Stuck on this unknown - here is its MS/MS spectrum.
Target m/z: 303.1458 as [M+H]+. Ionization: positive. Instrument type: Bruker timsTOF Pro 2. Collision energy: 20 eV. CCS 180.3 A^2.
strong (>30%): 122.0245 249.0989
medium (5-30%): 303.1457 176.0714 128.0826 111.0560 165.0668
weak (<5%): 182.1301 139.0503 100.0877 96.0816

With [M+H]+ as the ion type, we get M = 303.1458 - 1.0073 = 302.1385.
33 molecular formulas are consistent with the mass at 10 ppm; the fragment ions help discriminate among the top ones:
C15H18N4O3 +2.1 ppm, 100%
C13H23N2O4P -3.4 ppm, 90%
C12H22ClF3N2O +4.1 ppm, 86%
C10H19ClN8O +4.9 ppm, 100%
C9H19N8O2P +5.5 ppm, 100%
Parsimony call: C15H18N4O3 (+2.1 ppm, RDBE 9) beats C10H19ClN8O, which covers the fragments equally but needs more heteroatom kinds.
Which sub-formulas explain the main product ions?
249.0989 C11H13N4O3+, loss of C4H6
176.0714 C10H10NO2+, loss of C5H9N3O
165.0668 C8H9N2O2+, loss of C7H10N2O
139.0503 C6H7N2O2+, loss of C9H12N2O
128.0826 C5H10N3O+, loss of C10H9NO2
122.0245 C6H4NO2+, loss of C9H15N3O
111.0560 C5H7N2O+, loss of C10H12N2O2
Give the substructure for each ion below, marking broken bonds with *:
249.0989 *Oc1ccc(C(=O)NC(C)c2nc(C)no2)cn1
176.0714 *C(=O)c1ccc(OCC2CC2)nc1
165.0668 *Oc1ccc(C(=O)NC(*)C)cn1
139.0503 *NC(=O)c1ccc(O*)nc1
The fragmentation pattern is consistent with C1CC1COc1ccc(C(=O)NC(C)c2nc(C)no2)cn1, formula C15H18N4O3.
